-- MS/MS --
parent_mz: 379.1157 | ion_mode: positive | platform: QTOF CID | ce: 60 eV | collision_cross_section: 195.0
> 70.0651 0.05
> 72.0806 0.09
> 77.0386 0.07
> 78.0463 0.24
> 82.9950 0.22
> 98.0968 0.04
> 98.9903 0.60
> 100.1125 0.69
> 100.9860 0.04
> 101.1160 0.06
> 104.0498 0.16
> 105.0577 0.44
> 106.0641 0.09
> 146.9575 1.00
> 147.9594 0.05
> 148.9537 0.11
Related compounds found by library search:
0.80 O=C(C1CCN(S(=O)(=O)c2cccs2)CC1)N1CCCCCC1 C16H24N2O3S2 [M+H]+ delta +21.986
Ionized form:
[M+H]+
What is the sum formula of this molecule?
C18H22N2O3S2
Write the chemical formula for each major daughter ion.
146.9575 C4H3O2S2+, 105.0577 C7H7N+, 100.1125 C6H14N+
Diagnostic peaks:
77.0386 = phenyl
Canonical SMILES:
C=C(C)CN(CC)C(=O)Cc1ccc(NS(=O)(=O)c2cccs2)cc1
